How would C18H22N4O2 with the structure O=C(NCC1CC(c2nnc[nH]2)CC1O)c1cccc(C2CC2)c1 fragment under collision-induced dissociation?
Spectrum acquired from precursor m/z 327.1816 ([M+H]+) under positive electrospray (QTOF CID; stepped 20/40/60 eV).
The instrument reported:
# high, above 30% of base peak
115.055 [C9H7+] 145.065 [C10H9O+] 309.171 [C18H21N4O+]
# mid, 5-30%
91.055 [C7H7+] 117.071 [C9H9+] 148.088 [C8H10N3+] 327.182 [C18H23N4O2+]
# low, below 5%
136.088 [C7H10N3+] 162.092 [C10H12NO+]
